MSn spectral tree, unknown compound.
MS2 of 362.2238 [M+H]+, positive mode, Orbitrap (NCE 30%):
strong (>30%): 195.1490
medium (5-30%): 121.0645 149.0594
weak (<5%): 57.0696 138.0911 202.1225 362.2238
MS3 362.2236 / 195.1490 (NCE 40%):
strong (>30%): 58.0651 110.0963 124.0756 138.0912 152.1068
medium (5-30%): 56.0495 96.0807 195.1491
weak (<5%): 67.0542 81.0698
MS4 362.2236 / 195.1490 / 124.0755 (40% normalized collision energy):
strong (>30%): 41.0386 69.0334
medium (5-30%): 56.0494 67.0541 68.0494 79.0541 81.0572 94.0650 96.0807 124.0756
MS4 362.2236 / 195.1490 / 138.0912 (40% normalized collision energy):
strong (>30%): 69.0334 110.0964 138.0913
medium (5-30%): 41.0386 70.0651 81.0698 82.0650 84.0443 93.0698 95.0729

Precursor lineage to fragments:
C20H29FN3O2+, minus C9H10FNO gives C11H19N2O+, minus C4H9N gives C7H10NO+
C20H29FN3O2+, minus C9H10FNO gives C11H19N2O+, minus C3H7N gives C8H12NO+
{"formula": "C20H28FN3O2", "smiles": "CC(C(=O)N(C)Cc1cccc(F)c1)N1CCC(N2CCCC2=O)CC1"}
